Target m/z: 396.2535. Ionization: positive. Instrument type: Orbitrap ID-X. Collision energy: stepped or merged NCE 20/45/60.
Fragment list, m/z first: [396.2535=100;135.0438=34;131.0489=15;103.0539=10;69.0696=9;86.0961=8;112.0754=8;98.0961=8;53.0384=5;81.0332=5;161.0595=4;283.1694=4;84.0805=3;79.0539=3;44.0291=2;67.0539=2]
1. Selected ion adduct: [M+H]+
2. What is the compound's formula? C25H33NO3
3. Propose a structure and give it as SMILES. O=C(C=CC=CCCCCCCC=Cc1ccc2c(c1)OCO2)N1CCCCC1
4. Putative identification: Piperchabamide c
5. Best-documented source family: Piperaceae
